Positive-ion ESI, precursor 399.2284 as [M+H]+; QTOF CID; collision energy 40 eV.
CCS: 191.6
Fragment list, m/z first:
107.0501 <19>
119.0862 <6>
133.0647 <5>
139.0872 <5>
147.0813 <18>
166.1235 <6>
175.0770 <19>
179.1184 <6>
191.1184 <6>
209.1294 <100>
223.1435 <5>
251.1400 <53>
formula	C23H30N2O4
smiles	C1(Cc2ccc(O)cc2)(C(=O)N2CCC3(CC2)CN(C(C)=O)C2COCC23)CC1
